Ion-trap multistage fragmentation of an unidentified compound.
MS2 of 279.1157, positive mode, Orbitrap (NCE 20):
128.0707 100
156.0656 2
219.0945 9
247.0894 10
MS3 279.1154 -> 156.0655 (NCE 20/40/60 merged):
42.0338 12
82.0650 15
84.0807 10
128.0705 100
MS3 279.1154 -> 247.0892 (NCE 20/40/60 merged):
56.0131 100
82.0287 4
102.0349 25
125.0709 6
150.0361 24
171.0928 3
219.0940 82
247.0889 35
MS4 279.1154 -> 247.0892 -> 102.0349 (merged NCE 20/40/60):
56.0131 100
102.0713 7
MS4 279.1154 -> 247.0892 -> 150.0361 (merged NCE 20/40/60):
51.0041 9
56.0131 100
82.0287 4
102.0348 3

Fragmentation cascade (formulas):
C11H17F2N2O4+ -(C4H7F2NO)-> C7H10NO3+
C11H17F2N2O4+ -(CH4O)-> C10H13F2N2O3+ -(C6H8FNO2)-> C4H5FNO+
C11H17F2N2O4+ -(CH4O)-> C10H13F2N2O3+ -(C5H7NO)-> C5H6F2NO2+
adduct	[M+H]+
formula	C11H16F2N2O4
smiles	COC(=O)N1CCCC1C(=O)N1CC(OC(F)F)C1
